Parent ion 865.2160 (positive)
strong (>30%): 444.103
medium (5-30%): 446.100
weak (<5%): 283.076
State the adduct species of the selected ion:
[2M+Na]+
Best-fit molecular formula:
C19H23N3O4S2
Ion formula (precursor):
C38H46N6NaO8S4+
Instrument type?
Bruker timsTOF Pro 2
Which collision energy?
40 eV
Collision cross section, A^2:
275.2
